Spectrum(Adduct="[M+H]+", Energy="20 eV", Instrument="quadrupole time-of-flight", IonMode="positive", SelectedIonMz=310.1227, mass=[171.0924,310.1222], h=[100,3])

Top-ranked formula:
C14H19N3O3S
What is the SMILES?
C(C)(NS(=O)(=O)CCOC)c1cccc(-n2cccn2)c1
